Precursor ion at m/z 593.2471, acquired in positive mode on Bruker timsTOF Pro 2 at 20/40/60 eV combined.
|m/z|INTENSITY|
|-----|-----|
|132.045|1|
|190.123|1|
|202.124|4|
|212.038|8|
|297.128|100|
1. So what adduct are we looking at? [2M+H]+
2. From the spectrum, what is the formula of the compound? C14H20N2O3S
3. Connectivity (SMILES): CS(=O)(=O)NCc1ccc(C(=O)N2CCCCC2)cc1
4. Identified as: N-{[4-(piperidine-1-carbonyl)phenyl]methyl}methanesulfonamide
